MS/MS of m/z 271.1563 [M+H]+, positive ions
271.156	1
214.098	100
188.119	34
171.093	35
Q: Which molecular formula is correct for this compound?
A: C15H18N4O
Q: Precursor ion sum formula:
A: C15H19N4O+
Q: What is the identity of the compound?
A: 1-[2-(1-phenyl-1H-pyrazol-3-yl)ethyl]-3-(prop-2-en-1-yl)urea
Q: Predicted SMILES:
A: c1(CCNC(=O)NCC=C)ccn(-c2ccccc2)n1
Q: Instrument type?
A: Bruker timsTOF Pro 2
Q: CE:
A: 20 eV
